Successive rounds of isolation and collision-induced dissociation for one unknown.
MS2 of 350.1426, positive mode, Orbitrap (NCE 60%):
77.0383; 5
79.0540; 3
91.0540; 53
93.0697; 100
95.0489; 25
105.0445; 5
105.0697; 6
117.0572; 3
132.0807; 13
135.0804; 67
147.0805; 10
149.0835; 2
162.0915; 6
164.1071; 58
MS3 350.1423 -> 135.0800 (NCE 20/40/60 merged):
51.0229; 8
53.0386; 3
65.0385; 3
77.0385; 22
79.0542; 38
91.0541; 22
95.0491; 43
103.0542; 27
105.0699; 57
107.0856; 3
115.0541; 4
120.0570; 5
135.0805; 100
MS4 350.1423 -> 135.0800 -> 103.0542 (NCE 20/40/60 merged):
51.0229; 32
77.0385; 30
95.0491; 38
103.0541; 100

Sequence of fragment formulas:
C18H24NO4S+ -(C9H13NO3S)-> C9H11O+ -(CH4O)-> C8H7+
{"adduct": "[M+H]+", "formula": "C18H23NO4S", "smiles": "COc1cccc2c1CCN(C(=O)C1CC13CCS(=O)(=O)CC3)C2"}
